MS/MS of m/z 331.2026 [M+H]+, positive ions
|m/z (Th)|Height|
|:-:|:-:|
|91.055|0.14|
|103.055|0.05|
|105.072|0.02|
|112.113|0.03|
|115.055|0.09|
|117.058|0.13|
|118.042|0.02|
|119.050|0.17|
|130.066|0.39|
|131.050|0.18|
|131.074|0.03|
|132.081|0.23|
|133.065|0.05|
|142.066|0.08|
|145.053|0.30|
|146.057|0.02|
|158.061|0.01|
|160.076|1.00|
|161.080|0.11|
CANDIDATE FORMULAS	C19H26N2O3 (+3.0 ppm), C13H28F2N2O5 (-4.0 ppm), C9H24F2N8O3 (+4.2 ppm), C14H24F2N6O (-8.0 ppm), C19H29ClF2 (+8.3 ppm); 25 CHNOPSFCl formulas within 10 ppm
FORMULA	C19H26N2O3
NAME	2-{2-[3-(methoxymethyl)azepan-1-yl]-2-oxoethyl}-1,2,3,4-tetrahydroisoquinolin-1-one
SMILES	COCC1CCCCN(C(=O)CN2CCc3ccccc3C2=O)C1
INSTRUMENT	Bruker timsTOF Pro 2
COLLISION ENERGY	60 eV
CCS	177.3
